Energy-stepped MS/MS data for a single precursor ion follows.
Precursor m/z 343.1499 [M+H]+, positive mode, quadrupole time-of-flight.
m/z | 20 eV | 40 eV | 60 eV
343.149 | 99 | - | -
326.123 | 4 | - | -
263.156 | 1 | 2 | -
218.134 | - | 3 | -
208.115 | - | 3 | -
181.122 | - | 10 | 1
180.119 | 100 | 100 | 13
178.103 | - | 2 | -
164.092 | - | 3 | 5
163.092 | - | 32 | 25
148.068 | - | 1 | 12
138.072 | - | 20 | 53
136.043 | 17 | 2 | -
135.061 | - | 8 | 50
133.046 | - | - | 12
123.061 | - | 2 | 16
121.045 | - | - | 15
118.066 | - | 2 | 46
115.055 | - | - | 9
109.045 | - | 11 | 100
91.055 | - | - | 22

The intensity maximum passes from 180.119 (C11H15FN+) at low energy to 109.045 (C7H6F+) at high energy.
Q: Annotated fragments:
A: 180.119 C11H15FN+; 163.092 C11H12F+; 148.068 C10H9F+; 138.072 C8H9FN+; 136.043 C4H10NO2S+; 135.061 C9H8F+; 133.046 C9H6F+; 123.061 C8H8F+
Q: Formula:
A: C16H23FN2O3S
Q: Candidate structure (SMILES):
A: CC1CC(c2ccc(F)cc2)CN1C(=O)C(N)CCS(C)(=O)=O
